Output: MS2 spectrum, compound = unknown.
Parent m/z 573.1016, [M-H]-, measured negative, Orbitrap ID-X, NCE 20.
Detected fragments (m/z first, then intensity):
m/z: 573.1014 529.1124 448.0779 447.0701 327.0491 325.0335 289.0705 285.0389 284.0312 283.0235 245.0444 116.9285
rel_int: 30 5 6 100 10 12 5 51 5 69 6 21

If [M-H]- is correct, the neutral compound is 573.1016 + 1.0073 = 574.1089 Da.
Entry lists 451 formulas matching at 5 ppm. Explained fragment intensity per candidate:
C29H19N8O2PS -0.1 ppm, 91%
C28H21F3O10 +0.3 ppm, 91%
C30H18F4N4O2S +0.4 ppm, 91%
C30H19ClN8OS -0.4 ppm, 91%
C30H22O12 -3.9 ppm, 93%
Top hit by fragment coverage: C30H22O12 [-3.9 ppm, RDBE 20]
Annotated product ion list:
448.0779 C24H16O9-, loss of C6H5O3
447.0701 C24H15O9-, loss of C6H6O3
327.0491 C17H11O7-, loss of C13H10O5
325.0335 C17H9O7-, loss of C13H12O5
285.0389 C15H9O6-, loss of C15H12O6
283.0235 C15H7O6-, loss of C15H14O6
245.0444 C13H9O5-, loss of C17H12O7
The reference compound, O=C1Oc2cc(O)c3c(c2C12c1c(O)cc(O)cc1OC2c1ccc(O)c(O)c1)OC(c1ccc(O)c(O)c1)C(O)C3, has the formula C30H22O12.
The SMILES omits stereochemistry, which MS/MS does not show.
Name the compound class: Phenylpropanoids and polyketides / 2-arylbenzofuran flavonoids
Taxonomic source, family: Pinaceae
